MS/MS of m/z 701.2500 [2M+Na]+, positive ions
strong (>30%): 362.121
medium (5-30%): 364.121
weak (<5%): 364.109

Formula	C17H22FNO3S
Rdbe	7
Instrument	Bruker timsTOF Pro 2
Collision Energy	60 eV
Ccs	252.4
